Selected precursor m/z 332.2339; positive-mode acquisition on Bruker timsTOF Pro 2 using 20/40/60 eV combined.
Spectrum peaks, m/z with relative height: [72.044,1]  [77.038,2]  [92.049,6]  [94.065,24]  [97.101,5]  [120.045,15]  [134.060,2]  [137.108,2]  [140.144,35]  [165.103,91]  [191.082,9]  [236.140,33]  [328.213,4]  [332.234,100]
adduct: [M+H]+
formula: C19H29N3O2
smiles: CCNC(=O)c1cccc(NC(=O)CN(C)C2CCC(C)CC2)c1
name: N-ethyl-3-{2-[methyl(4-methylcyclohexyl)amino]acetamido}benzamide
